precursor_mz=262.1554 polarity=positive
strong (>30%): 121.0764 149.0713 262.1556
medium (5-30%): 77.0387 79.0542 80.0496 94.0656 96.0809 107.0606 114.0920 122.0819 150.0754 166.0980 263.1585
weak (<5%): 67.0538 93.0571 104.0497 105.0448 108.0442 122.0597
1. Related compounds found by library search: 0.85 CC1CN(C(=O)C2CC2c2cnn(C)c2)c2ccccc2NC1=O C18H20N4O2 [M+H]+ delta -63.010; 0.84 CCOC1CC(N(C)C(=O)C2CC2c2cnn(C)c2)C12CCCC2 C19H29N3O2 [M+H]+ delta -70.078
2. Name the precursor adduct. [M+H]+
3. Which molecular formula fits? C14H19N3O2
4. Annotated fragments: 149.0713 C8H9N2O+; 121.0764 C7H9N2+; 94.0656 C6H8N+; 79.0542 C6H7+; 77.0387 C6H5+
5. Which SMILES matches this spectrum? Cn1cc(C2CC2C(=O)NC2CC3CCC2O3)cn1
6. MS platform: Bruker timsTOF Pro 2
7. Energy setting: 20/40/60 eV combined
8. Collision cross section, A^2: 175.9
